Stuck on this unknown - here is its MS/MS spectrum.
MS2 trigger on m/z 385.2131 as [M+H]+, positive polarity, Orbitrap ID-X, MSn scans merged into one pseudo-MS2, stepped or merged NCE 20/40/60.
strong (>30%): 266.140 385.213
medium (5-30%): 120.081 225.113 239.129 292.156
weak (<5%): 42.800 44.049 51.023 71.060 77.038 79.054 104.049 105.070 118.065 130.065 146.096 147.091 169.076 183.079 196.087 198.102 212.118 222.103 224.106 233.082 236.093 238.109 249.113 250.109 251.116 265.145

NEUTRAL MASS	384.2062
PRECURSOR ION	C23H25N6+
FRAGMENTS	292.156 C17H18N5+; 266.140 C15H16N5+; 225.113 C13H13N4+
FORMULA	C23H24N6
RDBE	15
GROUPS	aniline nitrogen; benzene ring; piperazine; pyrazole; pyrimidine
SMILES	Cc1ccc(C)c(-n2ncc3c(N4CCN(c5ccccc5)CC4)ncnc32)c1
